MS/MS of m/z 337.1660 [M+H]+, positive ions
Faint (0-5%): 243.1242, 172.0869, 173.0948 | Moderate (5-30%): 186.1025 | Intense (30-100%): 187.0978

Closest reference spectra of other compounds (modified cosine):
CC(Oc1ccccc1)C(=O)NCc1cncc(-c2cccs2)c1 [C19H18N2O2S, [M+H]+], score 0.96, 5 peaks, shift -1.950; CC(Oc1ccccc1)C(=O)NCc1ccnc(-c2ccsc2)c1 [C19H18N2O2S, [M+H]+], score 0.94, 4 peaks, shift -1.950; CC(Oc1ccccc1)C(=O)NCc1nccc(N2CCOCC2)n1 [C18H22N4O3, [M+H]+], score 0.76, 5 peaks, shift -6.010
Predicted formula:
C19H20N4O2
Double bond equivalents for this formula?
12
Can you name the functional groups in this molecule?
amide, benzene ring, pyridine, pyrazole
SMILES:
CC(Oc1ccccc1)C(=O)NCc1cc(-c2ccncc2)nn1C
Instrument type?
Orbitrap ID-X
Which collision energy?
NCE 60%
